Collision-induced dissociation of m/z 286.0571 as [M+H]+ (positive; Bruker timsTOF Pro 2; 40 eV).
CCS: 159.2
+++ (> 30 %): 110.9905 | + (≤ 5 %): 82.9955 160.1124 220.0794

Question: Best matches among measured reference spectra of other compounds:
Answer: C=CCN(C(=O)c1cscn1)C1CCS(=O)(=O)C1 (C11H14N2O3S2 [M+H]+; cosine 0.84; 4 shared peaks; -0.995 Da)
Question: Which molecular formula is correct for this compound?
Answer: C12H15NO3S2
Question: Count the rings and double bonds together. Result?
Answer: 6
Question: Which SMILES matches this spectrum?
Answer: C=CCN(C(=O)c1ccsc1)C1CCS(=O)(=O)C1
Question: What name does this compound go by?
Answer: N-(1,1-dioxo-1lambda6-thiolan-3-yl)-N-(prop-2-en-1-yl)thiophene-3-carboxamide
